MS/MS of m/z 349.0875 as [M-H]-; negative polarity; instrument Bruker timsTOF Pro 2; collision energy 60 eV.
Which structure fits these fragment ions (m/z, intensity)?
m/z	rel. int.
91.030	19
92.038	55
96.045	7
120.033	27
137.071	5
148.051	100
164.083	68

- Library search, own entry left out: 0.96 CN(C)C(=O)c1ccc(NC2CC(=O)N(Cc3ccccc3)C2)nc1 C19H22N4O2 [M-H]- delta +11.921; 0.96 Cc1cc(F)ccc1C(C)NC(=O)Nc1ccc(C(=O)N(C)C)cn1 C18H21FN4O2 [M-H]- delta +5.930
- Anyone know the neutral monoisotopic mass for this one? 350.0946
- What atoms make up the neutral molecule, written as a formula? C16H16ClFN4O2
- Assign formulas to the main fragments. 164.083 C8H10N3O-; 148.051 C7H6N3O-; 137.071 C7H9N2O-; 92.038 C5H4N2-; 91.030 C5H3N2-
- Predicted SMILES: CN(C)C(=O)c1ccc(NC(=O)NCc2ccc(F)c(Cl)c2)nc1
